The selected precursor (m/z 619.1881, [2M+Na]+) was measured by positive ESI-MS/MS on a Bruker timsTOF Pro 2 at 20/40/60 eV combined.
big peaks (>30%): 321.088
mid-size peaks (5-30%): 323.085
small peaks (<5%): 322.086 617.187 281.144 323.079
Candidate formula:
C13H18N2O4S
Parent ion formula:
C26H36N4NaO8S2+
Fragment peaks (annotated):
321.088 C13H18N2NaO4S+
